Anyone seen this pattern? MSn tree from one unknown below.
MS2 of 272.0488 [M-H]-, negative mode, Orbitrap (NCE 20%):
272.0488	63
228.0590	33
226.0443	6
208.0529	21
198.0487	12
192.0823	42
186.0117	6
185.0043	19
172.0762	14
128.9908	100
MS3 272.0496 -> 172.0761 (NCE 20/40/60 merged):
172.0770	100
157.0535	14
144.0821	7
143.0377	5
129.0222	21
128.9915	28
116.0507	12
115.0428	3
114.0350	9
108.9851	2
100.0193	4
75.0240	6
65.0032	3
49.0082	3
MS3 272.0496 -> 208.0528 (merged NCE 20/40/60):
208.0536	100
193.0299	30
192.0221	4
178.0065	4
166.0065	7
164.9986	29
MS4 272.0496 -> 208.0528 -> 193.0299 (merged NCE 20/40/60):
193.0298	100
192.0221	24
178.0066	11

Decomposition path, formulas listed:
C12H12ClFNO3- -(CH2ClFO2)-> C11H10NO-
C12H12ClFNO3- -(CHFO2)-> C11H11ClNO- -(CH3)-> C10H8ClNO-
So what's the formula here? C12H13ClFNO3. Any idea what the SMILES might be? CCC(C(=O)O)N(C)C(=O)c1ccc(Cl)c(F)c1. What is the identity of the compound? 2-[1-(4-chloro-3-fluorophenyl)-N-methylformamido]butanoic acid.
